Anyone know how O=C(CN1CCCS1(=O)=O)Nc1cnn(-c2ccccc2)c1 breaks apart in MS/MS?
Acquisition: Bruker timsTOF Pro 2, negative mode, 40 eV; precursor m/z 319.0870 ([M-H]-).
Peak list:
intense, > 30 %: 90.986 [C2H3O2S-] 120.012 [C3H6NO2S-] 157.041 184.051 [C10H6N3O-] 215.094 [C11H11N4O-] 227.094 [C12H11N4O-]
moderate, 5–30 %: 63.963 [O2S-] 98.007 [C4H4NS-]
